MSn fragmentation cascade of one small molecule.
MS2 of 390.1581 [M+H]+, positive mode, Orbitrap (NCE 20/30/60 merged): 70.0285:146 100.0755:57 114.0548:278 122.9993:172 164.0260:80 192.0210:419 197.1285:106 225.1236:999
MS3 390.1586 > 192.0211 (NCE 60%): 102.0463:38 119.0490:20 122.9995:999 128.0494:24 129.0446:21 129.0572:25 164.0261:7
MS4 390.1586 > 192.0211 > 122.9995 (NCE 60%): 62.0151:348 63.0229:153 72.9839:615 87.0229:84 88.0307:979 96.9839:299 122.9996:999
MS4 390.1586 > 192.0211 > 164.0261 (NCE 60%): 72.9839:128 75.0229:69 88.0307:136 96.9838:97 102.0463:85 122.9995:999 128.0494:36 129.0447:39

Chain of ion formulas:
C20H25ClN3O3+ -(C10H18N2O2)-> C10H7ClNO+ -(CO)-> C9H7ClN+
Formula: C20H24ClN3O3
Smiles: c1cccc2c(Cl)c(C(=O)N3CCCC(C(=O)N4CCOCC4)C3)n(C)c12
